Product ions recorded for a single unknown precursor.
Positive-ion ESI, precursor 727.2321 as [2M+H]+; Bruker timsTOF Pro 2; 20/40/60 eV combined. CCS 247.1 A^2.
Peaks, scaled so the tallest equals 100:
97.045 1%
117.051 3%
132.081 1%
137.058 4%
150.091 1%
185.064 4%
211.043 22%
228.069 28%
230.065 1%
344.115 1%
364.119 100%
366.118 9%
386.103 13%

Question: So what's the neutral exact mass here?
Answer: 363.1116
Question: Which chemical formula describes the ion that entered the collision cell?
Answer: C32H41F6N2O6S2+
Question: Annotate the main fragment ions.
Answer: 228.069 C10H14NO3S+, 137.058 C6H8F3+
Question: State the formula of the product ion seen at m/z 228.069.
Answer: C10H14NO3S+
Question: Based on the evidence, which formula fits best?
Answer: C16H20F3NO3S
Question: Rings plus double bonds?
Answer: 6
Question: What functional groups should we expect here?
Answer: amide, sulfone, benzene ring, trifluoromethyl
Question: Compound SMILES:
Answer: Cc1cc(S(C)(=O)=O)cc(C(=O)NC(C)(C2CC2)C(F)(F)F)c1C
